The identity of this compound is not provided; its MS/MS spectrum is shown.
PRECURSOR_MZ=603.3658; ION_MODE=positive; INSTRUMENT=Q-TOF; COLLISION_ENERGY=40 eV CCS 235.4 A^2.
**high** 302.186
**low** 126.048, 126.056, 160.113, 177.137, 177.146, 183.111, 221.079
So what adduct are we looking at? [2M+H]+
Give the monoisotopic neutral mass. 301.1790
Best-matching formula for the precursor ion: C34H47N6O4+
What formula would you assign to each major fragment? 302.186 C17H24N3O2+; 183.111 C9H15N2O2+; 160.113 C11H14N+
Which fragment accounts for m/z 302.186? C17H24N3O2+
Elemental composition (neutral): C17H23N3O2
IHD? 8
Groups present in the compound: amide, lactam, aniline nitrogen, benzene ring
Structural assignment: CC1CN(C)c2ccccc2CN1C(=O)C1CCNC(=O)C1
